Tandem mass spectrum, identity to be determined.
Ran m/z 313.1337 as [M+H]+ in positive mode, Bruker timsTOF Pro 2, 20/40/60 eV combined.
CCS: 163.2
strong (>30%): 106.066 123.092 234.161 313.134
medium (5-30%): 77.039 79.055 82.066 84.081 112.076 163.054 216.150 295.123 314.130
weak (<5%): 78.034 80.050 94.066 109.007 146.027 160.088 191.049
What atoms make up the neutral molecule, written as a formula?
C13H20N4O3S
Structure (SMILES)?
C1CN(S(N)(=O)=O)CCC1C(=O)NCc1ncccc1C
